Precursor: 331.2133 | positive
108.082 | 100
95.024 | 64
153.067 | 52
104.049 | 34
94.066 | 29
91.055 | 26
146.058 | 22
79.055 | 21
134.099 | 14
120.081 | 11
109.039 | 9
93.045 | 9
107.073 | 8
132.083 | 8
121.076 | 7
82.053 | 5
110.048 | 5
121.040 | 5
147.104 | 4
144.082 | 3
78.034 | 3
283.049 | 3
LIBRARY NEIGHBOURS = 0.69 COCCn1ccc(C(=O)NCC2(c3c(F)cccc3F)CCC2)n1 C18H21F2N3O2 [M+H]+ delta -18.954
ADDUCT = [M+H]+
CANDIDATE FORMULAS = C18H26N4O2 (+1.4 ppm), C15H30ClF3N2 (+3.2 ppm), C16H31N2O3P (-3.7 ppm), C18H31FO2S (+9.5 ppm); 20 CHNOPSFCl formulas within 10 ppm
FORMULA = C18H26N4O2
PRECURSOR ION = C18H27N4O2+
SMILES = COCCn1ccc(C(=O)N2CCCCCC2c2cccn2C)n1
INSTRUMENT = Bruker timsTOF Pro 2
COLLISION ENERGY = 60 eV
CCS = 272.7
